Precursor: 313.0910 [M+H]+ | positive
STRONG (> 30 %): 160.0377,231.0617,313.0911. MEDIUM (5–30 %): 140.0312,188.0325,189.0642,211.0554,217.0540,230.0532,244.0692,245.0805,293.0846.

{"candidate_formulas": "C13H11F3N4O2 (+1.0 ppm), C11H22ClN2O2PS (+2.9 ppm), C15H20O3S2 (-5.3 ppm); 62 CHNOPSFCl formulas within 10 ppm", "formula": "C13H11F3N4O2", "fragments": "293.0846 C13H11F2N4O2+; 244.0692 C10H9F3N3O+; 230.0532 C9H7F3N3O+", "smiles": "Cc1cc(C(F)(F)F)c2c(=O)n(Cc3ccon3)n(C)c2n1", "instrument": "Bruker timsTOF Pro 2", "collision_energy": "stepped 20/40/60 eV", "ccs": "160.9"}
